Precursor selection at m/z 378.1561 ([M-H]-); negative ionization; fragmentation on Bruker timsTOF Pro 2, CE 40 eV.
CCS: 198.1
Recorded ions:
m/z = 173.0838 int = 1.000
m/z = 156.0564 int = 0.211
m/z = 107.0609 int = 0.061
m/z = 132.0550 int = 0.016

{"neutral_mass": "379.1644", "formula": "C20H21N5O3", "fragments": "173.0838 C9H9N4-, 156.0564 C9H6N3-", "smiles": "Cc1ccnc(-n2nccc2NC(=O)NC(C)c2ccc3c(c2)OCCO3)c1", "name": "1-[1-(2,3-dihydro-1,4-benzodioxin-6-yl)ethyl]-3-[1-(4-methylpyridin-2-yl)-1H-pyrazol-5-yl]urea"}
